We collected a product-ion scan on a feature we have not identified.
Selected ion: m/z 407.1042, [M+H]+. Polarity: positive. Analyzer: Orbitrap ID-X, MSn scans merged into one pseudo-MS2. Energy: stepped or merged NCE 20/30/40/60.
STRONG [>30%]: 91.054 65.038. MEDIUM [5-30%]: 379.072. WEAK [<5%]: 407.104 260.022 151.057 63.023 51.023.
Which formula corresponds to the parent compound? C20H17F3N2O2S
Any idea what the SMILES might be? CC[S+]([O-])c1nc(-c2cccc(OCc3ccccc3)c2)cc(C(F)(F)F)n1
Name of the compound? BETP
